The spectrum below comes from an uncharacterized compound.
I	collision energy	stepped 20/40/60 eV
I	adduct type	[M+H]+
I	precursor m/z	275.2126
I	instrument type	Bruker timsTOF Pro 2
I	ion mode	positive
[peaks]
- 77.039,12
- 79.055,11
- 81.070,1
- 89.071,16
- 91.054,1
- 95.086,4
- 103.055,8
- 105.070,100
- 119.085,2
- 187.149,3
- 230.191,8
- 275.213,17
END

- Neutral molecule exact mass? 274.2045
- What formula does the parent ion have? C17H27N2O+
- Product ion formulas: 230.191 C16H24N+; 187.149 C14H19+; 105.070 C8H9+; 103.055 C8H7+; 95.086 C7H11+; 89.071 C3H9N2O+; 79.055 C6H7+; 77.039 C6H5+
- Deduce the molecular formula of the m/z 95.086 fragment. C7H11+
- Precursor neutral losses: CH3NO (formamide (or NH3 + CO)) to 230.191
- Peaks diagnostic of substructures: 77.039 = phenyl
- Formula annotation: C17H26N2O
- IHD? 6
- Substructures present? amide; secondary amine; benzene ring
- Annotation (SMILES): Cc1cccc(C2(CNC(C)C(N)=O)CCCCC2)c1
